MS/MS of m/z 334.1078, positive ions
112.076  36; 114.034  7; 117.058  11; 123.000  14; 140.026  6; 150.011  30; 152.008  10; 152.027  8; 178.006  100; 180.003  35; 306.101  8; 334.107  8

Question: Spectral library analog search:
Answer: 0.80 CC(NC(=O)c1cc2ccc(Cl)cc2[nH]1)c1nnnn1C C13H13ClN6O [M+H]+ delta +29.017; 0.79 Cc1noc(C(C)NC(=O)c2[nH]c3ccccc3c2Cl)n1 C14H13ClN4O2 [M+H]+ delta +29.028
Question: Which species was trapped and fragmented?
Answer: [M+H]+
Question: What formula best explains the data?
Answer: C15H16ClN5O2
Question: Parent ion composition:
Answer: C15H17ClN5O2+
Question: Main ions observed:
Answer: 112.076 C6H10NO+
Question: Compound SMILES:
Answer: CC1NC(=O)CCC1NC(=O)c1cn(-c2ccccc2Cl)nn1
Question: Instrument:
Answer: Bruker timsTOF Pro 2
Question: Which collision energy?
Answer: 20/40/60 eV combined
Question: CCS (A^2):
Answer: 184.3
